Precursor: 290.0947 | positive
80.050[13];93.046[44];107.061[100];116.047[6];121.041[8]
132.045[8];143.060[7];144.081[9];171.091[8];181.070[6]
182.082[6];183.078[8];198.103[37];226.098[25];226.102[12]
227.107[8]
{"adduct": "[M+H]+", "formula": "C14H15N3O2S", "groups": "amide, benzene ring", "smiles": "Cc1cnc(C(=O)Nc2ccccc2CS(C)=O)cn1", "instrument": "Bruker timsTOF Pro 2", "collision_energy": "40 eV", "ccs": "161.9"}
